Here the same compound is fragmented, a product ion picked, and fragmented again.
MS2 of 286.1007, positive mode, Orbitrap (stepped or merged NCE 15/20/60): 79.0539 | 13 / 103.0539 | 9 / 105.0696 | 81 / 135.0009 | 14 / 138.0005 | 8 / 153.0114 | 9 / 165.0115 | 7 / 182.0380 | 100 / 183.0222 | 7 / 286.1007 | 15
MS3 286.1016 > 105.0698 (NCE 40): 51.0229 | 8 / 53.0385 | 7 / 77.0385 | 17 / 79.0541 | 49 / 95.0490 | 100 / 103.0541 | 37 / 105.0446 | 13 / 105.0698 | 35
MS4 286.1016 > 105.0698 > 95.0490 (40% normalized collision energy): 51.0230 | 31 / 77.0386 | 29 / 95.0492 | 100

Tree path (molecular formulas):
C15H16N3OS+ -(C7H7N3OS)-> C8H9+
adduct	[M+H]+
formula	C15H15N3OS
name	2-{[(1-phenylethyl)amino]methyl}-3H,4H-thieno[3,2-d]pyrimidin-4-one
smiles	CC(NCc1nc(=O)c2sccc2[nH]1)c1ccccc1
